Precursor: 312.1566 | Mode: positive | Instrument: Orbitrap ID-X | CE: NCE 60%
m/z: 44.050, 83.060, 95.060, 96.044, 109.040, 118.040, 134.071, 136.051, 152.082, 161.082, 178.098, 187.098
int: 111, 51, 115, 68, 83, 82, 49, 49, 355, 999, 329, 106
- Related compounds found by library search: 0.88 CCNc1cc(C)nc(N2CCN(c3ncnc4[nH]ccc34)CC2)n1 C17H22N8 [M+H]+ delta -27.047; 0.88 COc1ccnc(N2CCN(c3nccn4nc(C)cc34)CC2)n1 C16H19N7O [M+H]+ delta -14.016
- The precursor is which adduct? [M+H]+
- Monoisotopic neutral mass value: 311.1495
- Candidate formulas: C15H17N7O (-0.4 ppm), C14H27ClFNOS (+2.4 ppm), C14H21F4NO2 (-4.9 ppm); 17 CHNOPSFCl formulas within 5 ppm
- Write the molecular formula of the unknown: C15H17N7O
- Proposed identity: 4-methoxy-2-(4-{7H-pyrrolo[2,3-d]pyrimidin-4-yl}piperazin-1-yl)pyrimidine
- What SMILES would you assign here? COc1ccnc(N2CCN(c3ncnc4[nH]ccc34)CC2)n1
